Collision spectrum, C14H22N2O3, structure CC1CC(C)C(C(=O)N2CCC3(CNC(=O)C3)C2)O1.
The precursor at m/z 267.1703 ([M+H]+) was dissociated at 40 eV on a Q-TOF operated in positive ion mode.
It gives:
68.0497:47 77.0394:44 79.0544:173 81.0699:283 82.0653:152 96.0438:47 96.0808:311 99.0803:454 106.0654:40 109.0651:136 112.0760:112 113.0712:999 124.0761:480 139.0872:52 141.1032:310 149.0722:44 167.0823:94 197.0922:94 249.1588:117
Ion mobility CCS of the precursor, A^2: 163.1
